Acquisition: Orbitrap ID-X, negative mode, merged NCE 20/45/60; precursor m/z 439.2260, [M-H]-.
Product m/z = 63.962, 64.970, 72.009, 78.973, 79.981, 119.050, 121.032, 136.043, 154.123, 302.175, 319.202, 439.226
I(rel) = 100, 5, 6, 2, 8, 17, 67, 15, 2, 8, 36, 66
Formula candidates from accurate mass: C20H33ClF4N4 (+0.7 ppm), C22H39ClF2O2S (+1.2 ppm), C25H41ClS2 (-1.2 ppm), C22H36N2O5S (-2.8 ppm), C16H34F2N8S2 (+3.8 ppm); 57 CHNOPSFCl formulas within 5 ppm
What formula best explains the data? C22H36N2O5S
Compound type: Amino acids, peptides, and analogues
What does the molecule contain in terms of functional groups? carboxylic acid, secondary amine, sulfonamide, benzene ring, piperidine
Can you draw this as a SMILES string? CCCCS(=O)(=O)NC(Cc1ccc(OCCCCC2CCNCC2)cc1)C(=O)O
Substance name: tirofiban
